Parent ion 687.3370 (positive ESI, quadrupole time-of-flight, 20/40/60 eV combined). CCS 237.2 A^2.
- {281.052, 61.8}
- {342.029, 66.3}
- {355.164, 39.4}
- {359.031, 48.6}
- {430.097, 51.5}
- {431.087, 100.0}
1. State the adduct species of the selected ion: [2M+Na]+
2. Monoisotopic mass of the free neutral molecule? 332.1736
3. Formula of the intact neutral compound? C18H24N2O4
4. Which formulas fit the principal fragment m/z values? 355.164 C18H24N2NaO4+
